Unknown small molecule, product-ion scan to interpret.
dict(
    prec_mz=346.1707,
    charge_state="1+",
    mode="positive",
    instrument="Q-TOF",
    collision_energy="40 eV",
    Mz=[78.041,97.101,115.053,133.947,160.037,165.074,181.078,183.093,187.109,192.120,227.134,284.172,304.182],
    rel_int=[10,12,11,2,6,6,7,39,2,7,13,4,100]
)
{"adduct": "[M+Na]+", "formula": "C17H23F2N3O", "smiles": "CC(C)Cn1cc(C(F)F)c(C(=O)N2CC3CC=CCC3C2)n1"}
